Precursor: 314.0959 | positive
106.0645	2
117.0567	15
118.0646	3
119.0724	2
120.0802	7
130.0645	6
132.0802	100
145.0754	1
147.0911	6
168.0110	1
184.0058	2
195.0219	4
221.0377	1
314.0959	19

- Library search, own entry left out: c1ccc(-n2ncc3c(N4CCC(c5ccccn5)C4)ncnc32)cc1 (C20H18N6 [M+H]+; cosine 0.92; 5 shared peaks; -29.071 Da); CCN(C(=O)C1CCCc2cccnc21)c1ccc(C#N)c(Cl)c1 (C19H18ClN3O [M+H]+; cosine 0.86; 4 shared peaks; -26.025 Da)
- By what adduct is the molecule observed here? [M+H]+
- Candidate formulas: C16H15N3O2S (+0.4 ppm), C14H17FNO4P (+2.2 ppm), C8H19N5O4S2 (+2.5 ppm); 26 CHNOPSFCl formulas within 5 ppm
- Anyone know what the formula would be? C16H15N3O2S
- What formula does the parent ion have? C16H16N3O2S+
- Output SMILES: C1CN(C2=NS(=O)(=O)c3ccccc32)CC1c1ccccn1
- Instrument: Orbitrap ID-X
- CE: 45% (normalized)
